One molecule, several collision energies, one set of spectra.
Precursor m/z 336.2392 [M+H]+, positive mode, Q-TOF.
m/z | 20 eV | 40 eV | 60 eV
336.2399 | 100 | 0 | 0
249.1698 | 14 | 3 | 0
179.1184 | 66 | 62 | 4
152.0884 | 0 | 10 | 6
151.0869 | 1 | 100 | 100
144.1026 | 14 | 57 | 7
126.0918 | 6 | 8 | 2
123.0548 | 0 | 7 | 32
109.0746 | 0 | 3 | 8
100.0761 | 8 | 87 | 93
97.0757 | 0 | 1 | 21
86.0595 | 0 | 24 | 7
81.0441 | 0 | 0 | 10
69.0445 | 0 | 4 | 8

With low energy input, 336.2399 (C17H30N5O2+) is the prominent product ion; with high energy input, 151.0869 (C8H11N2O+) is.
{"fragments": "249.1698 C13H21N4O+, 179.1184 C10H15N2O+, 151.0869 C8H11N2O+, 144.1026 C7H14NO2+, 123.0548 C6H7N2O+, 100.0761 C5H10NO+, 97.0757 C5H9N2+, 86.0595 C4H8NO+", "formula": "C17H29N5O2", "smiles": "CC1CC(n2nnc3c2CN(CC(O)CN2CCOCC2)CC3)C1"}
